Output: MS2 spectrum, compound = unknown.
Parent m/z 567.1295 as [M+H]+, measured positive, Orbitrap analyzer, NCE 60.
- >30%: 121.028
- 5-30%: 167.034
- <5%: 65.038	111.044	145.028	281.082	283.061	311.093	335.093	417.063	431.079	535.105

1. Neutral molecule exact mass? 566.1213
2. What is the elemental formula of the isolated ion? C32H23O10+
3. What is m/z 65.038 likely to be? C5H5+
4. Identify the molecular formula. C32H22O10
5. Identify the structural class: Biflavonoids and polyflavonoids
6. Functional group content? phenol; methoxy; benzene ring
7. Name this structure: Ginkgetin
8. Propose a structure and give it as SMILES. Oc1cc(O)c(-c2cc(-c3cc(=O)c4c(O)cc(OC)cc4o3)ccc2OC)c2oc(-c3ccc(O)cc3)cc(=O)c12
